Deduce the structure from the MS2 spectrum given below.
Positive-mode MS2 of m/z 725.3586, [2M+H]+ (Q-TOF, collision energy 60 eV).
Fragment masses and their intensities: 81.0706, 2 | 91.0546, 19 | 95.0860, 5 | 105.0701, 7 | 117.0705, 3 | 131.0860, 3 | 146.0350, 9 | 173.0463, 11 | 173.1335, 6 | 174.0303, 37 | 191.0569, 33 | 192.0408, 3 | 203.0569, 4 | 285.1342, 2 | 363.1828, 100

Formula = C21H22N4O2
Groups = amide; benzene ring; pyridine; pyrimidine
Smiles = O=C(NCC1CCC(c2ccccc2)CC1)c1cc2c(=O)[nH]cnc2cn1
